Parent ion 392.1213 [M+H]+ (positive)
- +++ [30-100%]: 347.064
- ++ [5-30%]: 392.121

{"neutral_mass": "391.1144", "formula": "C19H16F3N3O3", "groups": "amide; benzene ring; pyridine; furan; trifluoromethyl", "smiles": "CCNC(=O)c1ccc(NC(=O)c2cc3c(C(F)(F)F)cc(C)nc3o2)cc1", "instrument": "Orbitrap ID-X", "collision_energy": "NCE 15%"}
